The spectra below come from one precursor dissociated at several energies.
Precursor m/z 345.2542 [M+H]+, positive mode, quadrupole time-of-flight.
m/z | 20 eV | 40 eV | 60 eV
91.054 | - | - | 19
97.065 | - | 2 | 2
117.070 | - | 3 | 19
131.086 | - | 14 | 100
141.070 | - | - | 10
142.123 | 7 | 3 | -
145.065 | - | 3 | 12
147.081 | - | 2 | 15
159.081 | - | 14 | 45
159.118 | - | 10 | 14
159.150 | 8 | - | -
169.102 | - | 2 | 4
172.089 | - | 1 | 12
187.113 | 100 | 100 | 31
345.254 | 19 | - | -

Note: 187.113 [C13H15O+] is the top peak at low CE, replaced by 131.086 [C10H11+] once the energy is high.
1. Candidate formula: C21H32N2O2
2. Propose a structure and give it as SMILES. CN(C)C1(CNC2CCCOc3cc4c(cc32)CCC4)CCOCC1
